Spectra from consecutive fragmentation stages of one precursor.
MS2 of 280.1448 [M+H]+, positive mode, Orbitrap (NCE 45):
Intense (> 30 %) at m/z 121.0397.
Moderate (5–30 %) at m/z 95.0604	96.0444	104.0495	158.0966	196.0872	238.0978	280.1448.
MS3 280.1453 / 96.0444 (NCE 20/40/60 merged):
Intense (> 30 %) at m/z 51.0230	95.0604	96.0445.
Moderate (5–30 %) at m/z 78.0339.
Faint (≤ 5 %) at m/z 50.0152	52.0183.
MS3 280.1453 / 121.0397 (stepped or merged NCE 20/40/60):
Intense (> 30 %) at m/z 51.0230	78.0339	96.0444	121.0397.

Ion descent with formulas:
C17H18N3O+, minus C11H13N gives C6H5N2O+
Formula	C17H17N3O
Smiles	c1cccc(-c2[nH]n(-c3ccccn3)c(=O)c2CCC)c1
